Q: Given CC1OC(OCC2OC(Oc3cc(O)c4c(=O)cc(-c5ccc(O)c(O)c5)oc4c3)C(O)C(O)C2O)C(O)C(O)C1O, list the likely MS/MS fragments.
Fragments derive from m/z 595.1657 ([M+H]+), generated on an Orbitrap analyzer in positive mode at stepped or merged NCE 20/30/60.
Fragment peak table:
dominant, over 30%: 287.0554 [C15H11O6+] | intermediate, 5 to 30%: 449.1080 [C21H21O11+] | minor, up to 5%: 71.0489 [C4H7O+] 85.0281 [C4H5O2+] 153.0180 [C7H5O4+]
